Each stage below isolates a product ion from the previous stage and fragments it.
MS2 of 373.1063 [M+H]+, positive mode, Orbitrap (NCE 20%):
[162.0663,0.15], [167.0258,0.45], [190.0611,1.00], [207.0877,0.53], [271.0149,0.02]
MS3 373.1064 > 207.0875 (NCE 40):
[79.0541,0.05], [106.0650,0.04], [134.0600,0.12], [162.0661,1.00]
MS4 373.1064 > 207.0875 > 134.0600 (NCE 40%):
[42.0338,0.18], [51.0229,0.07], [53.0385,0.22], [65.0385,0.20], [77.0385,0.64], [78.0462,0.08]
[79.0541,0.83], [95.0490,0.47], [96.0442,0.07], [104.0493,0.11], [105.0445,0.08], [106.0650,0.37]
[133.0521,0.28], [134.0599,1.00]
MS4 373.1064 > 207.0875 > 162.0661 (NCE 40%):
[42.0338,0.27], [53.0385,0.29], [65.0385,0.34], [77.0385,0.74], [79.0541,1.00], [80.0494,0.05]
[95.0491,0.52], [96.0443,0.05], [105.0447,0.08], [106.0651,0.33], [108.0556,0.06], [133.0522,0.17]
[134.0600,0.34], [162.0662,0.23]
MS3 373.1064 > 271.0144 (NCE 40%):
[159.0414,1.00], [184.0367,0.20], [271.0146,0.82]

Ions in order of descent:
C18H18ClN4O3+ -(C9H7ClO)-> C9H11N4O2+ -(CH3N3O)-> C8H8NO+
C18H18ClN4O3+ -(C9H7ClO)-> C9H11N4O2+ -(CH3NO)-> C8H8N3O+
Formula: C18H17ClN4O3
Smiles: Cc1nc2cc[nH]n2c(=O)c1CC(=O)NC1CCOc2c(Cl)cccc21
